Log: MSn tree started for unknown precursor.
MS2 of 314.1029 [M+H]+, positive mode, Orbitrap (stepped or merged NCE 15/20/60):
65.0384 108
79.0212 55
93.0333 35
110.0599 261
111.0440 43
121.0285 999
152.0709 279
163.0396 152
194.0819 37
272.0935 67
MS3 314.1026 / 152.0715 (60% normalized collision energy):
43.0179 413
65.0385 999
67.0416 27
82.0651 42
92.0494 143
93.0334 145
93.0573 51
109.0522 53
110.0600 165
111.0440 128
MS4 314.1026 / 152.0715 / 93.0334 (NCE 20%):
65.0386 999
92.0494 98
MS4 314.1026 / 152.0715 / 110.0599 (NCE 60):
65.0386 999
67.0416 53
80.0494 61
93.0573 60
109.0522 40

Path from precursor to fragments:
C17H16NO5+, minus C9H6O3 gives C8H10NO2+, minus C2H5NO gives C6H5O+
C17H16NO5+, minus C9H6O3 gives C8H10NO2+, minus C2H2O gives C6H8NO+
{"formula": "C17H15NO5", "smiles": "CC(=O)Nc1ccc(OC2(C)OC(=O)c3ccccc3O2)cc1", "name": "Parcetasal"}
